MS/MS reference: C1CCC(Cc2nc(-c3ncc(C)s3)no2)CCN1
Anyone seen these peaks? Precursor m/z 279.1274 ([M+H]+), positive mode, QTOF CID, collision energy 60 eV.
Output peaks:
mz,intensity,formula
165.0122,4,C7H5N2OS+
141.0125,3,
140.0284,37,C5H6N3S+
137.0168,3,
125.0177,16,
113.0176,15,
112.1128,7,C7H14N+
110.0973,4,C7H12N+
98.0975,10,C6H12N+
96.0819,100,C6H10N+
94.0659,15,
94.0405,5,
91.0551,8,
86.0067,5,C3H4NS+
81.0583,25,C5H7N+
80.0505,28,
79.0554,23,C6H7+
77.0394,24,
73.0119,10,
68.0506,4,C4H6N+
